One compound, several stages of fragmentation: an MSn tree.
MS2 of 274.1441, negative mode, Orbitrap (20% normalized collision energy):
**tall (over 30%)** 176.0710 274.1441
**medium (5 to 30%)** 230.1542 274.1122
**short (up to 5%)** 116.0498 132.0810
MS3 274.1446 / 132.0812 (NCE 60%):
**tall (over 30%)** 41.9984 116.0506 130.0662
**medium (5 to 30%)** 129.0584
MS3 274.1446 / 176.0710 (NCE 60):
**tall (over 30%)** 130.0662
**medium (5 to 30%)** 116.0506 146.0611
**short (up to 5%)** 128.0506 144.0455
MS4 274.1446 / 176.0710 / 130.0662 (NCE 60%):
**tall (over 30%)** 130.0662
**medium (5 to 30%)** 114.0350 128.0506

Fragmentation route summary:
C16H20NO3-, minus C7H10O3 gives C9H10N-
C16H20NO3-, minus C6H10O gives C10H10NO2-, minus CH2O2 gives C9H8N-
- Which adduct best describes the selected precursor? [M-H]-
- What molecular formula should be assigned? C16H21NO3
- Give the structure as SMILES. CC(C)(C)CC(=O)N1CC(CC(=O)O)c2ccccc21
